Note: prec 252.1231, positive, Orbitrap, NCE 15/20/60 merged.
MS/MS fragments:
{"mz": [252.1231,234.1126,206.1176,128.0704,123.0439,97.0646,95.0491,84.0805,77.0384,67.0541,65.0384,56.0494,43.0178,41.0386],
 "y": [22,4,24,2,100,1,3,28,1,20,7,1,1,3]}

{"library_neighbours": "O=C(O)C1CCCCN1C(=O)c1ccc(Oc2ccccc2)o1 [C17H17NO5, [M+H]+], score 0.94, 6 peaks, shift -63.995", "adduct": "[M+H]+", "candidate_formulas": "C13H17NO4 (+0.3 ppm), C11H19F2NOS (+1.1 ppm), C8H18ClN5O2 (+3.7 ppm), C7H18N5O3P (+4.4 ppm); 5 CHNOPSFCl formulas within 5 ppm", "formula": "C13H17NO4", "fragments": "206.1176 C12H16NO2+, 123.0439 C7H7O2+, 84.0805 C5H10N+, 67.0541 C5H7+, 65.0384 C5H5+", "diagnostic_ions": "84.0805 = tetrahydropyridinium (piperidine type)", "groups": "carboxylic acid; amide; piperidine; furan", "smiles": "Cc1cc(C)c(C(=O)N2CCCCC2C(=O)O)o1"}
